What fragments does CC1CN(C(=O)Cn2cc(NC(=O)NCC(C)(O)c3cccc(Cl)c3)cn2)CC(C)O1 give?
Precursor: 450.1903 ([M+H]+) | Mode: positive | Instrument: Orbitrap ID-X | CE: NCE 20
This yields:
{168.0575, 76}; {265.1297, 72}; {432.1796, 100}
